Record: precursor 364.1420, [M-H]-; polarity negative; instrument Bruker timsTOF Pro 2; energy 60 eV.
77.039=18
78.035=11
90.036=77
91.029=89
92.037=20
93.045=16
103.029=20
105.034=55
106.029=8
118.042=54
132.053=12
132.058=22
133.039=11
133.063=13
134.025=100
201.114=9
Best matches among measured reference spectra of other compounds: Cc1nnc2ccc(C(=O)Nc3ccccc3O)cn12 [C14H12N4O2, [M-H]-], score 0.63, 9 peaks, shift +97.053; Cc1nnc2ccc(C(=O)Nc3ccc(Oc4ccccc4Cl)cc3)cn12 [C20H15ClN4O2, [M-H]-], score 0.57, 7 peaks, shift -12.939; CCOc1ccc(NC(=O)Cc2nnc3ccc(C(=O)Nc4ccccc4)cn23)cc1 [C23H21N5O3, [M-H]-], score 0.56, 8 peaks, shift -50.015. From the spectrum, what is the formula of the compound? C19H19N5O3. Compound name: 2-(2-nitrophenyl)-1-(3-{[1,2,4]triazolo[4,3-a]pyridin-3-yl}piperidin-1-yl)ethan-1-one. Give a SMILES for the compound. O=C(Cc1ccccc1[N+](=O)[O-])N1CCCC(c2nnc3ccccn23)C1.
